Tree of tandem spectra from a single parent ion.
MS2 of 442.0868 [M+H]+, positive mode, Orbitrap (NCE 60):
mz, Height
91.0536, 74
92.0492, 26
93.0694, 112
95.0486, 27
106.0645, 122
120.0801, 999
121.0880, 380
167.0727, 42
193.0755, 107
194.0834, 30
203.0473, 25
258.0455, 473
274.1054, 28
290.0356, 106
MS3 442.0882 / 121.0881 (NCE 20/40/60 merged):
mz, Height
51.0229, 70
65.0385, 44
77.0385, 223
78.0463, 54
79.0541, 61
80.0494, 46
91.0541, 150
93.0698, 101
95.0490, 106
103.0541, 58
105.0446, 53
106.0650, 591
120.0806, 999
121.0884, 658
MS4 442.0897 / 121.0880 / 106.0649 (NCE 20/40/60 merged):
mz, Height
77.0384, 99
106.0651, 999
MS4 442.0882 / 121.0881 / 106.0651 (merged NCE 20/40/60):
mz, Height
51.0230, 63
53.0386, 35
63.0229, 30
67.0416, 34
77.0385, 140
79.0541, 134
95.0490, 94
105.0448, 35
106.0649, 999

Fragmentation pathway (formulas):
C21H20N3O4S2+, minus C13H9N2O4S2 gives C8H11N+, minus CH3 gives C7H8N+
C21H20N3O4S2+, minus C13H9N2O4S2 gives C8H11N+, minus CH3 gives C7H8N+
{"formula": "C21H19N3O4S2", "smiles": "Cc1ccc(C)c(NS(=O)(=O)c2ccc(NC3=NS(=O)(=O)c4ccccc43)cc2)c1", "name": "N-(2,5-dimethylphenyl)-4-[(1,1-dioxido-1,2-benzisothiazol-3-yl)amino]benzenesulfonamide"}
